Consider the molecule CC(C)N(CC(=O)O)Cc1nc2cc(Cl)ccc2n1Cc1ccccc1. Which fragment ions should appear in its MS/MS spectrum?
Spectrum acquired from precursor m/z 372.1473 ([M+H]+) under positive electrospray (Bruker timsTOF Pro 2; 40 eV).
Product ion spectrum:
88.0398 [107]
91.0549 [188]
130.0873 [135]
219.0928 [56]
220.1001 [66]
240.0460 [45]
253.0539 [311]
255.0690 [1000]
